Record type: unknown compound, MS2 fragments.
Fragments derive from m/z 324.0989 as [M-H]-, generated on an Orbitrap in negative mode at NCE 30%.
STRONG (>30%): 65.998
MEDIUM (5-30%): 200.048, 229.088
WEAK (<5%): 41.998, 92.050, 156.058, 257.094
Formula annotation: C17H15N3O4. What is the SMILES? CCOC(=O)c1ccc(-c2ccc(C=NNC(=O)CC#N)o2)cc1.
